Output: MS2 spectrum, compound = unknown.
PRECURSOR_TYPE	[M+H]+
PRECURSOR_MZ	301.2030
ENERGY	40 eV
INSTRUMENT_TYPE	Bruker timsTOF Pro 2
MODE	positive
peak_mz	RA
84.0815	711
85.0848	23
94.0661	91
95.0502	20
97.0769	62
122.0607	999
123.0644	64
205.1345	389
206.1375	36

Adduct [M+H]+ -> M = 301.2030 - 1.0073 = 300.1957 Da
Tolerance 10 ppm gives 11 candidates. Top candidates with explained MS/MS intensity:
C14H25FN4O2 -1.4 ppm, 95%
C17H24N4O +2.4 ppm, 95%
C15H29N2O2P -3.1 ppm, 95%
Tie-break: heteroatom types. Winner C17H24N4O (+2.4 ppm, RDBE 8); runner-up C14H25FN4O2 needs more element kinds.
Given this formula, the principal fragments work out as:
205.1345 C12H17N2O+, loss of C5H8N2
122.0607 C7H8NO+, loss of C10H17N3
97.0769 C5H9N2+, loss of C12H16N2O
94.0661 C6H8N+, loss of C11H17N3O
84.0815 C5H10N+, loss of C12H15N3O; tetrahydropyridinium (piperidine type)
The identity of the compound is CCn1ccnc1C1CCCCN1Cc1nc(C)ccc1O, formula C17H24N4O.
